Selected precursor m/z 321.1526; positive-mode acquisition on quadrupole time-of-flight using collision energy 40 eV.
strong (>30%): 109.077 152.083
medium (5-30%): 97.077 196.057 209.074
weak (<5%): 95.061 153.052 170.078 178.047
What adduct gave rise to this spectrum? [M+H]+. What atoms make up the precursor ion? C16H19F2N4O+. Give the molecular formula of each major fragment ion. 196.057 C10H8F2NO+, 153.052 C9H7F2+, 152.083 C7H10N3O+, 97.077 C5H9N2+. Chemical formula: C16H18F2N4O. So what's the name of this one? N-[(1,3-dimethyl-1H-pyrazol-5-yl)methyl]-5,8-difluoro-1,2,3,4-tetrahydroisoquinoline-2-carboxamide. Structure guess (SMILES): n1(C)nc(C)cc1CNC(=O)N1CCc2c(F)ccc(F)c2C1.
